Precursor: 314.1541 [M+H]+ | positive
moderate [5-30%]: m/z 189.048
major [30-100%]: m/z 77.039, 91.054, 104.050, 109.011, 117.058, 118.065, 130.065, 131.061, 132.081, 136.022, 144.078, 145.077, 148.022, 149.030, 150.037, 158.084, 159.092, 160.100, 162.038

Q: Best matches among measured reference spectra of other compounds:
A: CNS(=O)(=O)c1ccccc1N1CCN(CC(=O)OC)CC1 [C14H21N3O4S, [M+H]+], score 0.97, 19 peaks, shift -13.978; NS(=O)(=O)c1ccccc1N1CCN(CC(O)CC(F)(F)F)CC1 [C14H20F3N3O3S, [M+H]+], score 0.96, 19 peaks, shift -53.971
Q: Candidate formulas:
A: C14H23N3O3S (+2.6 ppm), C13H28ClNO3S (-3.3 ppm), C11H22ClF2N5O (-4.1 ppm), C16H24ClNO3 (+7.5 ppm); 32 CHNOPSFCl formulas within 10 ppm
Q: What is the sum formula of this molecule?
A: C14H23N3O3S
Q: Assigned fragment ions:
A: 162.038 C9H8NS+, 136.022 C7H6NS+, 132.081 C9H10N+, 130.065 C9H8N+, 118.065 C8H8N+, 117.058 C8H7N+, 104.050 C7H6N+, 77.039 C6H5+
Q: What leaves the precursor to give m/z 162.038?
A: C5H16N2O3
Q: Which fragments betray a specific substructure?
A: 77.039 = phenyl
Q: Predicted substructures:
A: methoxy, tertiary amine, aniline nitrogen, sulfonamide, benzene ring, piperazine
Q: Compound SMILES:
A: CNS(=O)(=O)c1ccccc1N1CCN(CCOC)CC1
Q: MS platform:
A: Bruker timsTOF Pro 2
Q: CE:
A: 60 eV
Q: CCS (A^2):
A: 165.3
